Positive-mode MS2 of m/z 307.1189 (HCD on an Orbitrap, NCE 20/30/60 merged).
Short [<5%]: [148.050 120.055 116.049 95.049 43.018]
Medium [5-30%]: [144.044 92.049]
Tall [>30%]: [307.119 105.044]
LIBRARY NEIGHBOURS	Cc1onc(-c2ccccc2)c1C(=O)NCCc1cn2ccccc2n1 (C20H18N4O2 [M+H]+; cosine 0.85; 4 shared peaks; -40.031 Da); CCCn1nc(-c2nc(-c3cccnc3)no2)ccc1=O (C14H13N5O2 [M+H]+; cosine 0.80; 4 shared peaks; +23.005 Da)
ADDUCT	[M+H]+
CANDIDATE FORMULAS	C17H14N4O2 (-0.2 ppm), C9H16ClFN8O (-1.1 ppm), C11H21F3O4S (+1.2 ppm), C12H15ClN8 (+2.6 ppm), C14H20F2O3S (+4.9 ppm); 25 CHNOPSFCl formulas within 5 ppm
FORMULA	C17H14N4O2
FRAGMENTS	144.044 C9H6NO+; 116.049 C8H6N+; 105.044 C6H5N2+
SMILES	Cc1onc(-c2ccccc2)c1C(=O)NN=Cc1ccncc1
